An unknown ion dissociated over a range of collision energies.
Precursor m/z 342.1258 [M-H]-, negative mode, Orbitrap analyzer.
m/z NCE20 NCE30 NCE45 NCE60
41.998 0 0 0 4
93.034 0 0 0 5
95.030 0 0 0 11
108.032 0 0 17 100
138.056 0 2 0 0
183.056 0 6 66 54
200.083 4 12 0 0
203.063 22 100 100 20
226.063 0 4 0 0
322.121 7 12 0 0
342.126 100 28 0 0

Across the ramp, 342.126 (C18H17FN3O3-) is the base peak at the low end and 108.032 (C5H4N2O-) at the high end.
Formula: C18H18FN3O3
Smiles: O=C(CC1CCCC(=O)N1)Nc1ccc(Oc2ccccc2F)nc1
